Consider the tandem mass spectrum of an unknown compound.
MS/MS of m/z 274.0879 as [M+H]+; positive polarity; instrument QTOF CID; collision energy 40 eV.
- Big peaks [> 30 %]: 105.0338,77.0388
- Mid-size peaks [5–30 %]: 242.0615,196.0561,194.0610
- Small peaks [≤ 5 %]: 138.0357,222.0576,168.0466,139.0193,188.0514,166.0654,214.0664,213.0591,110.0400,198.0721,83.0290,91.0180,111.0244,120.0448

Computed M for [M+H]+: 274.0879 - 1.0073 = 273.0806
Elemental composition C15H12FNO3 (+1.8 ppm, RDBE 10), picked from 34 formulas within 10 ppm.
Fragment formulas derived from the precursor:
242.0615 C14H9FNO2+, loss of methanol (CH4O)
196.0561 C13H7FN+, loss of C2H6O3
138.0357 C7H5FNO+, loss of C8H8O2
105.0338 C7H5O+, loss of C8H8FNO2; benzoyl
77.0388 C6H5+, loss of C9H8FNO3; phenyl
Structural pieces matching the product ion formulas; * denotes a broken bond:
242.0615 *C(=O)c1ccc(F)c(NC(=O)c2ccccc2)c1
105.0338 *C(=O)c1ccccc1
77.0388 *c1ccccc1
It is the C15H12FNO3 compound drawn as COC(=O)c1ccc(F)c(NC(=O)c2ccccc2)c1.
